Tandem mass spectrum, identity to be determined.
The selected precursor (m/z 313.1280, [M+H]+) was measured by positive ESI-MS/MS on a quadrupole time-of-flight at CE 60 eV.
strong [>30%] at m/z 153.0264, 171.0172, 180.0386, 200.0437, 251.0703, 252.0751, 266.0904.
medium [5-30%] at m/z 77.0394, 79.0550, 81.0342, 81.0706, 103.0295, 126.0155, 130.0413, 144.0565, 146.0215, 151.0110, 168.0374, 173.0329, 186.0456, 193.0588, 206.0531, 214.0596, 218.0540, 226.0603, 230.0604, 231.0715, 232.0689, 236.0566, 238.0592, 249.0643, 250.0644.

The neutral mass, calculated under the [M+H]+ assumption, is 313.1280 - 1.0073 = 312.1207 Da.
The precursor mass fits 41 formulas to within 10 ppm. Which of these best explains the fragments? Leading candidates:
C9H21N4O6P +2.7 ppm, 70%
C14H15F3N4O +3.0 ppm, 77%
C12H12N10O +3.7 ppm, 51%
Going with C14H15F3N4O here - most fragments fit it, +3.0 ppm off, RDBE 8.
Peak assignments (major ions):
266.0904 C13H11F3N3+, loss of CH5NO
252.0751 C12H9F3N3+, loss of C2H7NO
238.0592 C11H7F3N3+, loss of C3H9NO
231.0715 C13H9F2N2+, loss of CH7FN2O
214.0596 C9H7F3N3+, loss of C5H9NO
200.0437 C8H5F3N3+, loss of C6H11NO
171.0172 C7H2F3N2+, loss of C7H14N2O
153.0264 C7H3F2N2+, loss of C7H13FN2O
126.0155 C6H2F2N+, loss of C8H14FN3O
Portions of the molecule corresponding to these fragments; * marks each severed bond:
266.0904 *CC1CCCN(c2nc(C(F)(F)F)ccc2C#N)C1
252.0751 *C1CCCN(c2nc(C(F)(F)F)ccc2C#N)C1
238.0592 *CCCN(C*)c1nc(C(F)(F)F)ccc1C#N
171.0172 *c1nc(C(F)(F)F)ccc1C#N
Note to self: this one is C1(CC(N)=O)CCCN(c2nc(C(F)(F)F)ccc2C#N)C1, C14H15F3N4O.
